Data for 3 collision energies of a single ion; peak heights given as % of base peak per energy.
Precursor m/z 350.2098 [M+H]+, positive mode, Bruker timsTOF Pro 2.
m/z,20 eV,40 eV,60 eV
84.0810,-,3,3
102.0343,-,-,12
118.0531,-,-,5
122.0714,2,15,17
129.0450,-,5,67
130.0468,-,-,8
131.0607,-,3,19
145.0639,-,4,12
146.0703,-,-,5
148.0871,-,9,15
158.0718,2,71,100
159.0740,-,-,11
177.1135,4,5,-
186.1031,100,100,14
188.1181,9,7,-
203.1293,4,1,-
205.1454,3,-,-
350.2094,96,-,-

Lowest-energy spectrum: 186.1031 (C11H12N3+) on top. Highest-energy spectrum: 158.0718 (C9H8N3+) on top.
1. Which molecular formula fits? C19H23N7
2. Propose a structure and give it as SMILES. c1cnc(N2CCN(CCCNc3cnc4ccccc4n3)CC2)nc1
3. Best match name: N-{3-[4-(pyrimidin-2-yl)piperazin-1-yl]propyl}quinoxalin-2-amine
